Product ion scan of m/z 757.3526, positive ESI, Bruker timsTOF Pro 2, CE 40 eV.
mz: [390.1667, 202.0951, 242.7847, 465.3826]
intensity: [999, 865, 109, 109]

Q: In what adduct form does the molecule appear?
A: [2M+Na]+
Q: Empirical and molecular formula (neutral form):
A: C20H22FN5O
Q: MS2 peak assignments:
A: 202.0951 C9H13N3NaO+
Q: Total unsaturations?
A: 12
Q: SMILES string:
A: CC(C)c1cc(C(=O)N2CCc3c(ncn3-c3ccc(F)cc3)C2)nn1C
Q: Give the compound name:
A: 3-[1-(4-fluorophenyl)-1H,4H,5H,6H,7H-imidazo[4,5-c]pyridine-5-carbonyl]-1-methyl-5-(propan-2-yl)-1H-pyrazole
